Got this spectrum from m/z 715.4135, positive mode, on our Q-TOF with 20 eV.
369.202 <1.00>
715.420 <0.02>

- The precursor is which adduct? [2M+Na]+
- MolecularFormula: C17H26N6O2
